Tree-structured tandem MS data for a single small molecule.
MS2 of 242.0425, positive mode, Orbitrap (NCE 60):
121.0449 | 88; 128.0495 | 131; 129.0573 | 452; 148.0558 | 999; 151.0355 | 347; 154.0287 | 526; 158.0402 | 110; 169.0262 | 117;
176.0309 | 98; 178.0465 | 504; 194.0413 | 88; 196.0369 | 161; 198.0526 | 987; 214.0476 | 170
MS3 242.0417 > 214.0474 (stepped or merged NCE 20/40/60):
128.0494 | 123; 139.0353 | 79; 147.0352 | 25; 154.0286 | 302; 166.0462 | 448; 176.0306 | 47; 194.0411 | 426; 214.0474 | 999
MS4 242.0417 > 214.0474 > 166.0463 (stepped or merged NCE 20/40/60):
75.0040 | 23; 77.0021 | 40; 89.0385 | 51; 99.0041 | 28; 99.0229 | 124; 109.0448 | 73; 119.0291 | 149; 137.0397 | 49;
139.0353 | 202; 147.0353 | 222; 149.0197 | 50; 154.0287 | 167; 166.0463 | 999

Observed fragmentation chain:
C11H7F3NO2+ -(CO)-> C10H7F3NO+
Adduct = [M+H]+
Formula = C11H6F3NO2
Name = 4-(trifluoromethyl)quinoline-3-carboxylic Acid
Smiles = O=C(O)c1cnc2ccccc2c1C(F)(F)F
